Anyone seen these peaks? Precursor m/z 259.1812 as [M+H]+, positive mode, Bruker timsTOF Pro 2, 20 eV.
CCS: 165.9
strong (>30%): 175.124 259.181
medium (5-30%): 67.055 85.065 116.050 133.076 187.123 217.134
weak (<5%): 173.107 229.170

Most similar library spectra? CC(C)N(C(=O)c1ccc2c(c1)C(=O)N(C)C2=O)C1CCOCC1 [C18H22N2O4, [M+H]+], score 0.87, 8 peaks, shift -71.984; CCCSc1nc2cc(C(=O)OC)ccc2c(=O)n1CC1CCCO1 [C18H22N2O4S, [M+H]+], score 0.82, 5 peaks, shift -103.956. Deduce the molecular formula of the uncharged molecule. C16H22N2O. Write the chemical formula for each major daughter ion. 217.134 C13H17N2O+, 175.124 C11H15N2+, 85.065 C5H9O+. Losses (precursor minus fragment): C3H6 (propene) to 217.134. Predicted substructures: tertiary amine; nitrile; benzene ring. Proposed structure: CC(C)N(Cc1ccc(C#N)cc1)C1CCOCC1.
